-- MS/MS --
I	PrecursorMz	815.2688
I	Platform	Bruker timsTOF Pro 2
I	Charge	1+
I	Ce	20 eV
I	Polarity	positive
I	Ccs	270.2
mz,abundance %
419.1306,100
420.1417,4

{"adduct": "[2M+Na]+", "neutral_mass": "396.1409", "formula": "C18H19F3N4O3"}
